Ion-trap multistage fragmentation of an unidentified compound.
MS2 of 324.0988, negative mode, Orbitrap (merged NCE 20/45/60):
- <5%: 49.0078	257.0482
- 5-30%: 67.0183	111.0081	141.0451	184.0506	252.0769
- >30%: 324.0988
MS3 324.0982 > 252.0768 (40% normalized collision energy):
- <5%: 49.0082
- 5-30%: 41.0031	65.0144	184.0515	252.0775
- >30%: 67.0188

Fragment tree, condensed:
C17H14N3O4- -(C3H4O2)-> C14H10N3O2-
- Note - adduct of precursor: [M-H]-
- Molecular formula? C17H15N3O4
- Inferred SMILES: CCOC(=O)c1cnn(-c2ccccc2)c1NC(=O)c1ccco1
